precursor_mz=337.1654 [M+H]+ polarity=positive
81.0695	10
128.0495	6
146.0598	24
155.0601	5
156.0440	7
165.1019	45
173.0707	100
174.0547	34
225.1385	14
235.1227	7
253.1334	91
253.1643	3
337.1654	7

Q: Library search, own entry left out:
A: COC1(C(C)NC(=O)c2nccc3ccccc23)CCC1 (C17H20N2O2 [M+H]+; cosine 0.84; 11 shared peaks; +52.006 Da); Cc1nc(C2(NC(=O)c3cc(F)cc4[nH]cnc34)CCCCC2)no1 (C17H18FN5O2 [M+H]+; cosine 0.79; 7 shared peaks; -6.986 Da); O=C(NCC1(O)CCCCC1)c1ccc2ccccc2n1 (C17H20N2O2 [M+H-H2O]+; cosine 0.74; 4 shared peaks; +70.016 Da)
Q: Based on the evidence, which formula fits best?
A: C19H20N4O2
Q: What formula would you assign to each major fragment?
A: 253.1334 C16H17N2O+, 225.1385 C15H17N2+, 173.0707 C10H9N2O+, 165.1019 C9H13N2O+, 146.0598 C9H8NO+
Q: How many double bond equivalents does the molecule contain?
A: 12
Q: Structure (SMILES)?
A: Cc1noc(C2(NC(=O)c3ccc4ccccc4n3)CCCCC2)n1
Q: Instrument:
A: Orbitrap ID-X
Q: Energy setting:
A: 30% (normalized)
